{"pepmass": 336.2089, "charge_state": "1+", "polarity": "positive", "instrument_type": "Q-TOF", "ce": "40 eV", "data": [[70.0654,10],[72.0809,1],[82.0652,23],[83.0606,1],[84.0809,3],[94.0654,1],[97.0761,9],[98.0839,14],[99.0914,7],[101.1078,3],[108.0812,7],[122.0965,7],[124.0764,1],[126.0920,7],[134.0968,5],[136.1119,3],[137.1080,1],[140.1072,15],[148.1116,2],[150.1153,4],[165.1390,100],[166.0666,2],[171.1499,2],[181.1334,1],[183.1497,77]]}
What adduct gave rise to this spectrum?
[M+H]+
Neutral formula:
C18H26FN3O2
Give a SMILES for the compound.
O=C(CCN1CCN(C2CCCC2O)CC1)Nc1cccc(F)c1
